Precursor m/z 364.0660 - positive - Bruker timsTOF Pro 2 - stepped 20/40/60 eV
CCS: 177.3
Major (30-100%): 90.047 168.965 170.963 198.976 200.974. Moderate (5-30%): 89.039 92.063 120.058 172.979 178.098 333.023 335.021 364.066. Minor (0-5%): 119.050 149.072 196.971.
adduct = [M+H]+
formula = C16H18BrN3O2
smiles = c1c(C(=O)N(C)Cc2cc(Br)ccc2OC)n[nH]c1C1CC1
